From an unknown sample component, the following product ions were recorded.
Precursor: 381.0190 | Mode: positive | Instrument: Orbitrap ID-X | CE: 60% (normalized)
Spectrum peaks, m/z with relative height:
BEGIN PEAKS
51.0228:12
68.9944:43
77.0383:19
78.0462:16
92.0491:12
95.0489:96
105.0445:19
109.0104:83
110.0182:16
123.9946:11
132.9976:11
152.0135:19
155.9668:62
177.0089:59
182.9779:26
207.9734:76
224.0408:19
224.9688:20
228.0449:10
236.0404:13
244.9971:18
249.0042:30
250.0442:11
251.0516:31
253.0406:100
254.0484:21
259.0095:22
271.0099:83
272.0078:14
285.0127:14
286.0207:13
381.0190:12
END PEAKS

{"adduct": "[M+H]+", "formula": "C16H8ClF3N4S", "class": "Organosulfur compounds > Thioethers > Aryl thioethers", "smiles": "c1cc2nc(Sc3ccccc3)c3nnc(C(F)(F)F)n3c2cc1Cl"}
